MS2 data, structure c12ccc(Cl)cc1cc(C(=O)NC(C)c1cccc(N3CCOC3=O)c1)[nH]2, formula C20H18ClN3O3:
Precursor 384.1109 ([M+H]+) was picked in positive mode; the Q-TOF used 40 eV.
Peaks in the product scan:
91.055 4 C7H7+
105.071 7 C8H9+
117.058 10 C8H7N+
118.066 35 C8H8N+
130.066 7 C9H8N+
131.074 17 C9H9N+
144.082 5 C10H10N+
146.097 33 C10H12N+
152.027 10 C8H7ClN+
172.076 5 C11H10NO+
178.006 5 C9H5ClNO+
190.087 100 C11H12NO2+
CCS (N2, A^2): 191.3
